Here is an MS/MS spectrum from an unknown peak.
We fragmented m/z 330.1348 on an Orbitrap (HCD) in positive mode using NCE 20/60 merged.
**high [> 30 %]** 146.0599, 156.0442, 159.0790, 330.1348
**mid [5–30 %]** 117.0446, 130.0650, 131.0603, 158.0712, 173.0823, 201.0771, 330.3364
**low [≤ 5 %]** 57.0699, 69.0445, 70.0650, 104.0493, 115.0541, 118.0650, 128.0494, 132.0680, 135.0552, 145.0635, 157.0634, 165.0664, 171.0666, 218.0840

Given [M+H]+, one obtains M = 330.1348 - 1.0073 = 329.1275 Da.
Q: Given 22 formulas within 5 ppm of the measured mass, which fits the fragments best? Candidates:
C19H15N5O -0.4 ppm, 99%
C11H19N7O3S +1.6 ppm, 77%
C16H16FN5O2 -3.9 ppm, 99%
C8H18ClF2N9O -4.8 ppm, 82%
Coverage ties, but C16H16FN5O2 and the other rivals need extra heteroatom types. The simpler C19H15N5O is right (-0.4 ppm; RDBE 15).
Working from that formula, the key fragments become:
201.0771 C10H9N4O+, loss of C9H7N
173.0823 C9H9N4+, loss of C10H7NO
159.0790 C9H9N3+, loss of C10H7N2O
158.0712 C9H8N3+, loss of C10H8N2O
156.0442 C10H6NO+, loss of C9H10N4
130.0650 C9H8N+, loss of C10H8N4O
117.0446 C7H5N2+, loss of C12H11N3O
Fragment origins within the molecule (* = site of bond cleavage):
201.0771 *C(=O)NCc1ccnc(-n2ccnc2)c1
173.0823 *NCc1ccnc(-n2ccnc2)c1
159.0790 *Cc1ccnc(-n2ccnc2)c1
158.0712 *Cc1ccnc(-n2ccnc2)c1
The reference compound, O=C(NCc1ccnc(-n2ccnc2)c1)c1cncc2ccccc12, has the formula C19H15N5O.
